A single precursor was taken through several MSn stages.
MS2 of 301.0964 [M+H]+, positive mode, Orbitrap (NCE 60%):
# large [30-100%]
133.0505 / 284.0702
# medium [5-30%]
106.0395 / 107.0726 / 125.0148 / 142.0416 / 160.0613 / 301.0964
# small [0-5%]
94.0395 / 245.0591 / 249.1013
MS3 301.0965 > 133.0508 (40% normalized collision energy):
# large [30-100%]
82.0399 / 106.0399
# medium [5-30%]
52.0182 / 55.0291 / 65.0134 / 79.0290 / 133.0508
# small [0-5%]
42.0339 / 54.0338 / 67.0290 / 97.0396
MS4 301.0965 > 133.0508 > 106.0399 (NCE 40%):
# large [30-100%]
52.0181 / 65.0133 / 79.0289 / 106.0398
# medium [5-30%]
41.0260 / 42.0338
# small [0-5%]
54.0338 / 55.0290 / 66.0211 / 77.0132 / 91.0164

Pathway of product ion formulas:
C14H14ClN6+ -(C8H9ClN2)-> C6H5N4+ -(CHN)-> C5H4N3+
What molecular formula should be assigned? C14H13ClN6
Identify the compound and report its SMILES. CNc1nc(Nc2ccc(C)c(Cl)c2)c2nccnc2n1
